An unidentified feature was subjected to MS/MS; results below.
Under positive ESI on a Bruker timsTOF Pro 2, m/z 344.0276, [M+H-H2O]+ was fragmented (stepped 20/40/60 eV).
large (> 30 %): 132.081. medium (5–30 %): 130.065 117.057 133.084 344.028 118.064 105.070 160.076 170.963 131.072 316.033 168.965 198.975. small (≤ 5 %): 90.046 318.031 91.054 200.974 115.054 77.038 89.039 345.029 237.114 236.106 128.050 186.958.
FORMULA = C17H16BrNO3
SMILES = O=C(COc1ccc(Br)cc1CO)N1CCc2ccccc21
